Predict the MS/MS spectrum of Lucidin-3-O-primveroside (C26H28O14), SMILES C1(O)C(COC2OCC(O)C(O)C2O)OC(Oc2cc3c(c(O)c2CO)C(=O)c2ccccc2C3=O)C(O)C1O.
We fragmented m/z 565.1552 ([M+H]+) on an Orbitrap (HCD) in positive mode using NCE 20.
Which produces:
253.049 999 C15H9O4+
271.060 26 C15H11O5+
349.071 51 C20H13O6+
